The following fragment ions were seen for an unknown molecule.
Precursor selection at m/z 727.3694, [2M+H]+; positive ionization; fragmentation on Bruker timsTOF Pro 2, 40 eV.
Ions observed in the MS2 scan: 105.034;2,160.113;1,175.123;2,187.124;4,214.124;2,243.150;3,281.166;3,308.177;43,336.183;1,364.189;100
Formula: C19H21N7O
Smiles: O=C(NCC12CCCC1CN(c1ccc3nnnn3n1)C2)c1ccccc1
